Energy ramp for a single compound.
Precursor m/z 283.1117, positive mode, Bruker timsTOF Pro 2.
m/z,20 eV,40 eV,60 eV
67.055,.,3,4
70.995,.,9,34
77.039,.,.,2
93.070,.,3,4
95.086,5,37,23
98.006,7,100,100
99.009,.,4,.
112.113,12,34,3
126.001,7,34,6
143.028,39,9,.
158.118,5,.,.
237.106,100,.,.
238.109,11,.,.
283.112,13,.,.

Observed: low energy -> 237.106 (C12H17N2OS+) base peak; high energy -> 98.006 (C4H4NS+) base peak.
Q: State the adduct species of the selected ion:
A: [M+H]+
Q: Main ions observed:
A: 237.106 C12H17N2OS+; 143.028 C5H7N2OS+; 126.001 C5H4NOS+; 112.113 C7H14N+; 98.006 C4H4NS+; 95.086 C7H11+
Q: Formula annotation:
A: C13H18N2O3S
Q: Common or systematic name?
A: 2-cyclohexyl-2-[2-(1,3-thiazol-4-yl)acetamido]acetic acid
Q: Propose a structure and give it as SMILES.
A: O=C(Cc1cscn1)NC(C(=O)O)C1CCCCC1
